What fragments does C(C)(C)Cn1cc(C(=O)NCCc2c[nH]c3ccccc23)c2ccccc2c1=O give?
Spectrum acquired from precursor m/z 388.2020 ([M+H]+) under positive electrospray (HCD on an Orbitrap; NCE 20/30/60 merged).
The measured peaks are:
strong (>30%): 172.039 228.102
medium (5-30%): 144.044 144.080
weak (<5%): 57.070 162.055 388.203
